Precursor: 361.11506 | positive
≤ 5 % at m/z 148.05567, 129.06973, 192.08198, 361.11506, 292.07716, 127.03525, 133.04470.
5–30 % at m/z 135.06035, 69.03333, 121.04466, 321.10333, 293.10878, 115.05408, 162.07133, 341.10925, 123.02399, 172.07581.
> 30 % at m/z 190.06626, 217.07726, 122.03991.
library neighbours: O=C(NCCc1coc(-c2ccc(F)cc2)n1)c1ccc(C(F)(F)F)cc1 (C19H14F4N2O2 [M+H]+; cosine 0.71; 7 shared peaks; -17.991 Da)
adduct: [M+H]+
candidate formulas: C17H20N4OS2 (-0.2 ppm), C19H15F3N2O2 (-2.2 ppm), C16H24O5S2 (+3.5 ppm); 55 CHNOPSFCl formulas within 5 ppm
formula: C19H15F3N2O2
name: 2,2-difluoro-N-{2-[2-(4-fluorophenyl)-1,3-oxazol-4-yl]ethyl}-2-phenylacetamide
smiles: O=C(NCCc1coc(-c2ccc(F)cc2)n1)C(F)(F)c1ccccc1
instrument: Orbitrap ID-X
collision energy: NCE 20/30/60 merged
